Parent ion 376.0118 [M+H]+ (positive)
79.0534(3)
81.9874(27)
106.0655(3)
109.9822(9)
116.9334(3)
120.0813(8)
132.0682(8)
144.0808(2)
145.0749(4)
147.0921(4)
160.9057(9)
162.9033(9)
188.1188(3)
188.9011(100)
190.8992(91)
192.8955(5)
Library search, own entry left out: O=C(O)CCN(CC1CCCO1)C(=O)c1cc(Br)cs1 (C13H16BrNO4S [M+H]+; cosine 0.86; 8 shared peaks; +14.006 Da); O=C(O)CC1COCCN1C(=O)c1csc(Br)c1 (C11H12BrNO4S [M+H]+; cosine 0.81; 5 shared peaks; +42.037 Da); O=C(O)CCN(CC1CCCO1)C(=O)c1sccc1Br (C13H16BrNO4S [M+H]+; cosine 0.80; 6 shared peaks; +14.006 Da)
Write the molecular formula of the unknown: C16H14BrN3OS
Major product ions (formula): 188.9011 C5H2BrOS+; 188.1188 C11H14N3+; 160.9057 C4H2BrS+; 81.9874 C4H2S+
Give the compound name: 3-bromo-N-[3-methyl-1-(4-methylphenyl)-1H-pyrazol-5-yl]thiophene-2-carboxamide
Structure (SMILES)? Cc1ccc(-n2nc(C)cc2NC(=O)c2sccc2Br)cc1
Which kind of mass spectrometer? Bruker timsTOF Pro 2
CE: 60 eV
CCS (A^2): 173.7
